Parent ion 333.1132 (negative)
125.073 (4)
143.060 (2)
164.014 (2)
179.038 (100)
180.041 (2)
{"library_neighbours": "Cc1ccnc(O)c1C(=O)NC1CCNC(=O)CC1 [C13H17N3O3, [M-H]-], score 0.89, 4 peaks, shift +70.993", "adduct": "[M-H]-", "neutral_mass": "334.1197", "formula": "C16H19ClN4O2", "fragments": "179.038 C9H8ClN2-; 125.073 C6H9N2O-", "smiles": "CCc1nc2ccc(Cl)cn2c1C(=O)NCC1CCCC(=O)N1", "instrument": "Bruker timsTOF Pro 2", "collision_energy": "40 eV", "ccs": "192.6"}
